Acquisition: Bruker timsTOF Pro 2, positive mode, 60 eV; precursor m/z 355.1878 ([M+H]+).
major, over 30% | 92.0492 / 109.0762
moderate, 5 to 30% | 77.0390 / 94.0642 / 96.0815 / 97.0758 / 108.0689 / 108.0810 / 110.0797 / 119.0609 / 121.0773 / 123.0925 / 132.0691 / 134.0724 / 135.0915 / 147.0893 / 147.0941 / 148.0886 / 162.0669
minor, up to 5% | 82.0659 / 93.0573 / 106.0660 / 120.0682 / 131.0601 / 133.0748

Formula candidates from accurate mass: C18H22N6O2 (+0.3 ppm), C16H35O2PS2 (-3.1 ppm), C17H27ClN4O2 (-4.9 ppm); 50 CHNOPSFCl formulas within 10 ppm
Formula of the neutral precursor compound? C18H22N6O2
Which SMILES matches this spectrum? Cc1ccnc(-c2noc(CNC3CCOC3c3cnn(C)c3C)n2)c1
